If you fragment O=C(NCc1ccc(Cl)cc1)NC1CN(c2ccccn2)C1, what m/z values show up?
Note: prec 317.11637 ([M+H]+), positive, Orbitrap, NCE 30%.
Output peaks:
big peaks [> 30 %]: 176.08185 [C9H10N3O+]
mid-size peaks [5–30 %]: 125.01516 [C7H6Cl+], 133.07593 [C8H9N2+], 317.11624 [C16H18ClN4O+]
small peaks [≤ 5 %]: 107.06036 [C6H7N2+], 150.10248 [C8H12N3+]
